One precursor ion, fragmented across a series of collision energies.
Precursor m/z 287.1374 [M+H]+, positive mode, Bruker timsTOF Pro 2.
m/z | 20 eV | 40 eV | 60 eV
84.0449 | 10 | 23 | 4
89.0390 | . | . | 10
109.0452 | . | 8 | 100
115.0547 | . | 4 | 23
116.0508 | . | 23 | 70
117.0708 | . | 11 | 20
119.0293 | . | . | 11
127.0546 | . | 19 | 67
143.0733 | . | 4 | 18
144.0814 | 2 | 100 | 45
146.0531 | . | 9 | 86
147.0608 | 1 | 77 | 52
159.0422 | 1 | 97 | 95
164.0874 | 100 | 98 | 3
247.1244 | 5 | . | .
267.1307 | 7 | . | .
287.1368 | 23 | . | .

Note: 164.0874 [C10H11FN+] is the top peak at low CE, replaced by 109.0452 [C7H6F+] once the energy is high.
Q: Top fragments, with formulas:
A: 164.0874 C10H11FN+, 159.0422 C8H6F3+, 147.0608 C10H8F+, 146.0531 C10H7F+, 143.0733 C10H9N+, 119.0293 C8H4F+, 115.0547 C9H7+, 109.0452 C7H6F+
Q: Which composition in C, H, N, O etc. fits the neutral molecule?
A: C14H17F3N2O
Q: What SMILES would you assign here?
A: CC(Cc1ccccc1C(F)(F)F)NC(=O)N1CCC1
